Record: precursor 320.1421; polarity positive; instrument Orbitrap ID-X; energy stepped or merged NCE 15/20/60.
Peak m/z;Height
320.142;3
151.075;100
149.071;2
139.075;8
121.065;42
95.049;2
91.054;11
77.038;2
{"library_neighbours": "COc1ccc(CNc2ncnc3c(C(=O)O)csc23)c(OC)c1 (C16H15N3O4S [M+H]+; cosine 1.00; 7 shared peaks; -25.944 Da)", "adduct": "[M+H]+", "neutral_mass": "319.1354", "formula": "C16H21N3O2S", "precursor_ion": "C16H22N3O2S+", "smiles": "c1(CNCCCSc2ncccn2)ccc(OC)cc1OC", "name": "N-(2,4-dimethoxybenzyl)-N-[3-(2-pyrimidinylsulfanyl)propyl]amine"}
